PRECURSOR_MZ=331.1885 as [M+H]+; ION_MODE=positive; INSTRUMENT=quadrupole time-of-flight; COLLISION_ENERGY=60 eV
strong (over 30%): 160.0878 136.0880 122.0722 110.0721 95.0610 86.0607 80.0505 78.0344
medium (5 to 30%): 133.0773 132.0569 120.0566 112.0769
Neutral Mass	330.1804
Candidate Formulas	C16H22N6O2 (+2.4 ppm), C14H27N4O3P (-2.6 ppm), C10H24F2N6O4 (-4.5 ppm), C20H26O4 (-5.7 ppm), C12H28ClFN4O3 (-6.6 ppm); 38 CHNOPSFCl formulas within 10 ppm
Formula	C16H22N6O2
Fragments	160.0878 C9H10N3+, 136.0880 C7H10N3+, 122.0722 C6H8N3+
Smiles	COC1CC(c2nc(C3CC3)n[nH]2)N(Cc2noc(C3CC3)n2)C1
